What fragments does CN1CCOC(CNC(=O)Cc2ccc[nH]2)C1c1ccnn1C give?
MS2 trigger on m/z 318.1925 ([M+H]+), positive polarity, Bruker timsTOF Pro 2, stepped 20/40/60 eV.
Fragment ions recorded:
108.0446, 66
182.1293, 88
194.1297, 66
211.1561, 33
222.1244, 78
261.1352, 61
287.1502, 19
318.1927, 100
